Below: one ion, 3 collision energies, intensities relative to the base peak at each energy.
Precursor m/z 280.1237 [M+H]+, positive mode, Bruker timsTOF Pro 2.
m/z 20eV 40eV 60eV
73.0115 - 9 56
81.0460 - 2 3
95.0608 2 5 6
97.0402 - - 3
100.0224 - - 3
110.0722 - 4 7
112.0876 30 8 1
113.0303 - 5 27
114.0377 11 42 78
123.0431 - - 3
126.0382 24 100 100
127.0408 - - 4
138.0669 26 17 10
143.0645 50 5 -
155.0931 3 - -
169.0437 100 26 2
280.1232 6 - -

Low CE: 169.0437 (C7H9N2OS+) most intense. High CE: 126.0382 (C6H8NS+) most intense.
FRAGMENTS: 169.0437 C7H9N2OS+; 143.0645 C6H11N2S+; 138.0669 C6H8N3O+; 126.0382 C6H8NS+; 114.0377 C5H8NS+; 113.0303 C5H7NS+; 112.0876 C5H10N3+
FORMULA: C12H17N5OS
SMILES: Cc1cnc(CCNC(=O)Nc2cn(C)nc2C)s1
